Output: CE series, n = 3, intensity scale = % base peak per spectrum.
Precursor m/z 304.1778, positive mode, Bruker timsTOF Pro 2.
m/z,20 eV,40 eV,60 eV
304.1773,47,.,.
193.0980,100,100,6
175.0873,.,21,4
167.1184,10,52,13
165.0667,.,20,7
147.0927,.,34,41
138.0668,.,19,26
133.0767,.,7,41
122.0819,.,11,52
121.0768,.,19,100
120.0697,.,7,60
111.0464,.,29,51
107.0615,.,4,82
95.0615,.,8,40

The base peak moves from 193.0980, C10H13N2O2+, at the lowest energy to 121.0768, C7H9N2+, at the highest.
Which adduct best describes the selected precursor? [M+H]+. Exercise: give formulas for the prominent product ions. 193.0980 C10H13N2O2+; 175.0873 C10H11N2O+; 167.1184 C9H15N2O+; 165.0667 C8H9N2O2+; 147.0927 C9H11N2+; 138.0668 C6H8N3O+; 133.0767 C8H9N2+; 121.0768 C7H9N2+. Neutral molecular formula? C15H21N5O2. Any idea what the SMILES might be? c1c(NC(=O)C2CCCOC2c2nccn2C)nn(C)c1C.
